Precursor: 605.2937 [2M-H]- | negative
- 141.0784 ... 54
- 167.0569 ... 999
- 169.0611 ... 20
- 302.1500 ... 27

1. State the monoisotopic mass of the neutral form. 303.1507
2. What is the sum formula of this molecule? C12H19F2N5O2
3. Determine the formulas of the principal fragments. 167.0569 C6H7N4O2-, 141.0784 C5H9N4O-
4. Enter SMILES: n1nc(CNC(=O)N2CCC(F)(F)CC2C)[nH]c1COC
5. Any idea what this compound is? 4,4-difluoro-N-{[5-(methoxymethyl)-4H-1,2,4-triazol-3-yl]methyl}-2-methylpiperidine-1-carboxamide
6. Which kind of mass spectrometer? Bruker timsTOF Pro 2
7. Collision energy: 60 eV
8. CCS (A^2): 248.8
